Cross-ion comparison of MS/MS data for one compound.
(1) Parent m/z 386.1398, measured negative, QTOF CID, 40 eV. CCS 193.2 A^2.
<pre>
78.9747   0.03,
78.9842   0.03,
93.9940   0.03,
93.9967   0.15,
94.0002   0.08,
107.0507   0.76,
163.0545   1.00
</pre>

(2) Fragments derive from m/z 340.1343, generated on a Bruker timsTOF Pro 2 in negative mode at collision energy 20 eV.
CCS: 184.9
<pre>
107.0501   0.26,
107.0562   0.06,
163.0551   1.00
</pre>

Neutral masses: 341.1416 from 386.1398 as [M+HCOO]-; 341.1416 from 340.1343 as [M-H]-.
formula: C15H23N3O4S
fragments: from the [M-H]- precursor, 107.0501 C7H7O-
smiles: Cc1ccc(OCCNC(=O)N2CCN(S(C)(=O)=O)CC2)cc1
